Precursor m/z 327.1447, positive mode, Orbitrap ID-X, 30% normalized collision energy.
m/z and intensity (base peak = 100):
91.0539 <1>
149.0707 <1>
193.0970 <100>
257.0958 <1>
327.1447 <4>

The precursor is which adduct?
[M+H]+
Neutral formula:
C17H18N4O3
Write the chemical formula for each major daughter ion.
193.0970 C10H13N2O2+
Which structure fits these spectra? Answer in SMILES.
O=C(NCCn1cc(-c2ccoc2)cn1)c1noc2c1CCCC2
